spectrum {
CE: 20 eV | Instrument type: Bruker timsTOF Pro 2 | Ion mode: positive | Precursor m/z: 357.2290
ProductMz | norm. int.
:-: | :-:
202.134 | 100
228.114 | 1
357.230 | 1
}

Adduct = [M+H]+
Formula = C20H28N4O2
Fragments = 202.134 C12H16N3+
Smiles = O=C(NCCC1CCCOC1)N1CCN(c2cccc3[nH]ccc23)CC1
